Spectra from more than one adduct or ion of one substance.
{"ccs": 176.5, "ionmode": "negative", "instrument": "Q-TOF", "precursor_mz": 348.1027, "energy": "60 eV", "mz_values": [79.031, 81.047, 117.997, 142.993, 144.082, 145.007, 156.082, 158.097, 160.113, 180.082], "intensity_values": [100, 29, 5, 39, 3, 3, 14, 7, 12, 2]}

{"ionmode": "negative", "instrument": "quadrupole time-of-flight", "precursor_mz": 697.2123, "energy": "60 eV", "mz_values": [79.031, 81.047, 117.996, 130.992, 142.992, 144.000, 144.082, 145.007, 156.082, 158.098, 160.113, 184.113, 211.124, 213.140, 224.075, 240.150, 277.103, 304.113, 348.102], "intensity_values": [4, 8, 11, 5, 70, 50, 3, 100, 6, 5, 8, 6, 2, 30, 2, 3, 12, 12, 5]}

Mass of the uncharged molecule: 349.1100 from 348.1027 as [M-H]-, 349.1098 from 697.2123 as [2M-H]-.
- Elemental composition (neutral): C16H19N3O4S
- For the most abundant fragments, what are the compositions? from the [2M-H]- precursor, 160.113 C11H14N-, 145.007 C4H5N2O2S-, 142.992 C4H3N2O2S-, 117.996 C3H4NO2S-, 81.047 C4H5N2-
- Annotation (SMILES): Cc1cc(C)c2c(c1)N(S(=O)(=O)c1cnn(CC(=O)O)c1)CCC2
- Substance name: 2-{4-[(5,7-dimethyl-1,2,3,4-tetrahydroquinolin-1-yl)sulfonyl]-1H-pyrazol-1-yl}acetic acid
